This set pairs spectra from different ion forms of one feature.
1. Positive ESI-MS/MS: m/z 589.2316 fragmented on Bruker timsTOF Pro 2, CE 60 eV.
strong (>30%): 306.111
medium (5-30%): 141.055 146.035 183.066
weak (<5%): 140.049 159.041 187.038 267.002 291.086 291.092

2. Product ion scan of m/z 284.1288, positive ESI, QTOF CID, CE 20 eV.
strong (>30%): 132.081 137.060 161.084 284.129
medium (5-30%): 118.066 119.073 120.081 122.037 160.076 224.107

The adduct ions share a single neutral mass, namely 283.1212 from 589.2316 as [2M+Na]+; 283.1215 from 284.1288 as [M+H]+.
Formula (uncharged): C17H17NO3. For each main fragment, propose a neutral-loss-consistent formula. from the [2M+Na]+ precursor, 306.111 C17H17NNaO3+; 159.041 C8H8NaO2+; 146.035 C7H7NaO2+; 140.049 C10H6N+. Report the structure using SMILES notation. COc1ccccc1OCC(=O)N1CCc2ccccc21. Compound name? 1-(2,3-dihydro-1H-indol-1-yl)-2-(2-methoxyphenoxy)ethan-1-one.
